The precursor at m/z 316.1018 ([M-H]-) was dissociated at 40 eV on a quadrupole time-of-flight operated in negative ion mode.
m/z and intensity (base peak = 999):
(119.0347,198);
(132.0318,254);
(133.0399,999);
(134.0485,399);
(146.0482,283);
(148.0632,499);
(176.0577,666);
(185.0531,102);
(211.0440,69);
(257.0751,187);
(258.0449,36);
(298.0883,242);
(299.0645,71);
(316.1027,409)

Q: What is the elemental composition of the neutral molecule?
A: C15H13F2N5O
Q: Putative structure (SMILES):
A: OC1CC(c2ccc(F)c(F)c2)N(c2ncnc3nc[nH]c23)C1
